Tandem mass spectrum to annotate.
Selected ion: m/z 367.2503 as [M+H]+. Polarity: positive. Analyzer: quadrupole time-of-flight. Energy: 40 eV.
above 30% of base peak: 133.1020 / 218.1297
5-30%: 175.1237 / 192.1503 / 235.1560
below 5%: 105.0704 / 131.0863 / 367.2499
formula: C22H30N4O
smiles: Cc1ccc(C(C)NC(=O)NCC2CCN(c3ccncc3)CC2)c(C)c1
